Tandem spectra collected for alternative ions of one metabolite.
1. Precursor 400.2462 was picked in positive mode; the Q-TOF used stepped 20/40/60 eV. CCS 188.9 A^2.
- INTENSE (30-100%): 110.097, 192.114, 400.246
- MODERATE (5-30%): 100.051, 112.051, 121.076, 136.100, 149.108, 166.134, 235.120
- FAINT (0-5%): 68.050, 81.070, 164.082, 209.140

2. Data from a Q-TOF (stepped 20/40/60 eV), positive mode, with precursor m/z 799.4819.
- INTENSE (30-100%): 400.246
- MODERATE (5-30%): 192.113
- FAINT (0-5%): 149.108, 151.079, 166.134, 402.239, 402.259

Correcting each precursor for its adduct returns 399.2389 from 400.2462 as [M+H]+, 399.2373 from 799.4819 as [2M+H]+.
Question: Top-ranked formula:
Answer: C20H29N7O2
Question: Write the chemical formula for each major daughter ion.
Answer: from the [2M+H]+ precursor, 400.246 C20H30N7O2+, 192.113 C10H14N3O+
Question: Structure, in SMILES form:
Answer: CN(C)c1ccc(CCNC(=O)N2CCC(C3CC3)C2c2n[nH]c(=O)n2C)cn1
